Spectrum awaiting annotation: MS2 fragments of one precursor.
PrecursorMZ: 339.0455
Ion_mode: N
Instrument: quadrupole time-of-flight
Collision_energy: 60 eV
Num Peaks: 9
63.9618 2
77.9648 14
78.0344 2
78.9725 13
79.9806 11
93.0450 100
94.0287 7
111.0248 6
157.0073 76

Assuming [M-H]-, subtracting the adduct gives 339.0455 + 1.0073 = 340.0528 Da for the neutral.
Formula: C14H13FN2O5S, -0.4 ppm, RDBE 9 (one of 121 candidates at 10 ppm).
Fragment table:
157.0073 C5H5N2O2S-, loss of C9H7FO3
111.0248 C6H4FO-, loss of C8H8N2O4S
79.9806 H2NO2S-, loss of C14H10FNO3
78.9725 HNO2S-, loss of C14H11FNO3
77.9648 NO2S-, loss of C14H12FNO3
Proposed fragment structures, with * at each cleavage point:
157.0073 *NS(=O)(=O)c1cccnc1
111.0248 *Oc1ccc(F)cc1
79.9806 *NS(*)(=O)=O
78.9725 *NS(*)(=O)=O
The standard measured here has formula C14H13FN2O5S and structure O=C(O)C(CNS(=O)(=O)c1cccnc1)Oc1ccc(F)cc1.
